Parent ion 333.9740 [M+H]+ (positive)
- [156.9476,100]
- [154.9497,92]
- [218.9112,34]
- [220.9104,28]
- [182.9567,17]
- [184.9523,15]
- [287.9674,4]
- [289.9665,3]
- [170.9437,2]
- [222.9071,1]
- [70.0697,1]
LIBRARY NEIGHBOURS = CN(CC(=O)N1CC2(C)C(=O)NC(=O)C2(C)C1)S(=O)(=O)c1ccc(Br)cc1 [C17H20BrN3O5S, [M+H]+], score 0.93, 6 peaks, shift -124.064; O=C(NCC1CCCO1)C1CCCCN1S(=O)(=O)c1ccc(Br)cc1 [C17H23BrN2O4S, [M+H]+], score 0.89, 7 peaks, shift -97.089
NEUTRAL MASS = 332.9670
FORMULA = C11H12BrNO4S
PRECURSOR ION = C11H13BrNO4S+
FRAGMENTS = 287.9674 C10H11BrNO2S+; 218.9112 C6H4BrO2S+; 154.9497 C6H4Br+
SMILES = O=C(O)C1CCCN1S(=O)(=O)c1ccc(Br)cc1
INSTRUMENT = Bruker timsTOF Pro 2
COLLISION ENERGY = 40 eV
CCS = 158.4
